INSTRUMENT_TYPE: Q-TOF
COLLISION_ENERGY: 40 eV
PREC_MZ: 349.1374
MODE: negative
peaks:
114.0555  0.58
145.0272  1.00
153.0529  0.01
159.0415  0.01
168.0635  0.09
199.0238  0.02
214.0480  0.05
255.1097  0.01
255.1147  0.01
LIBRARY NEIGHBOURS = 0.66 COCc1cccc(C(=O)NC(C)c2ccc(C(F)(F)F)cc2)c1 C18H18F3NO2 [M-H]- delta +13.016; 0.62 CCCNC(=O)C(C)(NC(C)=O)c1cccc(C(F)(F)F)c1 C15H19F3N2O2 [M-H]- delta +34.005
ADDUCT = [M+HCOO]-
FORMULA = C14H19F3N2O2
RDBE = 5
NAME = 3-(1-hydroxybutan-2-yl)-1-[(1R)-1-[4-(trifluoromethyl)phenyl]ethyl]urea
SMILES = CCC(CO)NC(=O)NC(C)c1ccc(C(F)(F)F)cc1
